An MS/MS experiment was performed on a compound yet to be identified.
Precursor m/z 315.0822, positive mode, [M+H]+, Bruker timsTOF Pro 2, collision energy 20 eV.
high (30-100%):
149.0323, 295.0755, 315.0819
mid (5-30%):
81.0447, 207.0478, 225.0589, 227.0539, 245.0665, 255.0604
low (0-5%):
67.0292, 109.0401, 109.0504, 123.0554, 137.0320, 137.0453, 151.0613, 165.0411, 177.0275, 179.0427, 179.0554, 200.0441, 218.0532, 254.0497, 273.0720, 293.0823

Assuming [M+H]+, subtracting the adduct gives 315.0822 - 1.0073 = 314.0749 Da for the neutral.
Elemental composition C11H9F3N6O2 (+3.2 ppm, RDBE 9), picked from 70 formulas within 10 ppm.
My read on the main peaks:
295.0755 C11H9F2N6O2+, loss of hydrogen fluoride (FH)
273.0720 C9H8F3N6O+, loss of C2H2O
255.0604 C9H6F3N6+, loss of C2H4O2
149.0323 C5H4F3N2+, loss of C6H6N4O2
81.0447 C4H5N2+, loss of C7H5F3N4O2
The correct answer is 5-methyl-3-[(5-{[3-(trifluoromethyl)-1H-pyrazol-1-yl]methyl}-1,2,4-oxadiazol-3-yl)methyl]-1,2,4-oxadiazole, C11H9F3N6O2, SMILES Cc1nc(Cc2noc(Cn3ccc(C(F)(F)F)n3)n2)no1.
